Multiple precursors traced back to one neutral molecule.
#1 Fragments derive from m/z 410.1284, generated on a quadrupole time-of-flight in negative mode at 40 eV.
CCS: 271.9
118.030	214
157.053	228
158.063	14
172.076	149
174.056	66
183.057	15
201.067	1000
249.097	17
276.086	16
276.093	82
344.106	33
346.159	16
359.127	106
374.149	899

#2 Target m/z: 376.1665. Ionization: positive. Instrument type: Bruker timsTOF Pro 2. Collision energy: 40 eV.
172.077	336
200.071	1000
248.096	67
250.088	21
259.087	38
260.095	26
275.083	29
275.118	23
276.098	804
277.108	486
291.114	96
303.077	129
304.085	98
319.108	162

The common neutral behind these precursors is 375.1590 from 410.1284 as [M+Cl]-; 375.1592 from 376.1665 as [M+H]+.
What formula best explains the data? C22H21N3O3
Main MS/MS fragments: from the [M+H]+ precursor, 319.108 C19H15N2O3+, 303.077 C18H11N2O3+, 291.114 C18H15N2O2+, 200.071 C12H10NO2+, 172.077 C11H10NO+
SMILES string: COc1ccc2nc(C)c(C(=O)Nc3cccc(C(=O)NC4CC4)c3)cc2c1
Compound: N-[3-(cyclopropylcarbamoyl)phenyl]-6-methoxy-2-methylquinoline-3-carboxamide
